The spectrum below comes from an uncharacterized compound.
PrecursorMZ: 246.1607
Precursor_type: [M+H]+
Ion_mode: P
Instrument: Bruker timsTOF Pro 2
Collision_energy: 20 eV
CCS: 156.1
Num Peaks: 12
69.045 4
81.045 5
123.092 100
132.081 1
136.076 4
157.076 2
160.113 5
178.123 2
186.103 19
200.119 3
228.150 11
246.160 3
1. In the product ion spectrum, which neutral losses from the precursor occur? H2O (water) to 228.150
2. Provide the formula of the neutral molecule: C14H19N3O
3. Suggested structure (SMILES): CC(CCn1cccn1)Nc1cccc(CO)c1
